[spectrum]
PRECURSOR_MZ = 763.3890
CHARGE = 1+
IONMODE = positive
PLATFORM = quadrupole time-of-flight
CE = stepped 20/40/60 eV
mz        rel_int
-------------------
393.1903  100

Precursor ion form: [2M+Na]+. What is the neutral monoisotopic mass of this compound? 370.2005. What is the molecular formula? C20H26N4O3. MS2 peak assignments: 393.1903 C20H26N4NaO3+.
